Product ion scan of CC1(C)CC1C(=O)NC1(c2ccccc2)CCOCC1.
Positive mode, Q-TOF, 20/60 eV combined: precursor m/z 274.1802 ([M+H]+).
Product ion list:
{77.037, 35}[C6H5+] {91.055, 38}[C7H7+] {114.090, 100}[C6H12NO+]
